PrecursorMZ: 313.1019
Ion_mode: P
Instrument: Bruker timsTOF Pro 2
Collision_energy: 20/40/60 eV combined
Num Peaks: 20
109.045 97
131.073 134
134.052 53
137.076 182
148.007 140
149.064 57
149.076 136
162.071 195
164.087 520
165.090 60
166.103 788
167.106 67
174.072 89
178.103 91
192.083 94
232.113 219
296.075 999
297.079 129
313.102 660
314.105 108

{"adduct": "[M+H]+", "formula": "C14H17FN2O3S", "smiles": "Cc1cc(F)cc2c1CN(C(=O)C1(S(N)(=O)=O)CC1)CC2"}
